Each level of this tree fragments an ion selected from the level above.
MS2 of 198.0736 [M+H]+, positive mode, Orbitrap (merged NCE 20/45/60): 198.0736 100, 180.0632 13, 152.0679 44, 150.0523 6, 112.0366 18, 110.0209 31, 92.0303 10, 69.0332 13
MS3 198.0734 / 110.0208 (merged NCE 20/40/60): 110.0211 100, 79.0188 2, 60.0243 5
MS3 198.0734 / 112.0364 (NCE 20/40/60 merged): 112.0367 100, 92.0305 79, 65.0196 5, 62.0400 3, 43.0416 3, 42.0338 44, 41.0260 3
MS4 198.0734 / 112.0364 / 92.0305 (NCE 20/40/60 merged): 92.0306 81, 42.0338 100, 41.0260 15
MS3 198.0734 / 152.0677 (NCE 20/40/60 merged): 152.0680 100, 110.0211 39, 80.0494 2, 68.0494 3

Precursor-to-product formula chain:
C7H11F3NO2+, minus C4H8O2 gives C3H3F3N+
C7H11F3NO2+, minus C4H6O2 gives C3H5F3N+, minus FH gives C3H4F2N+
C7H11F3NO2+, minus CH2O2 gives C6H9F3N+
FORMULA: C7H10F3NO2
SMILES: O=C(O)C1CCN(CC(F)(F)F)C1
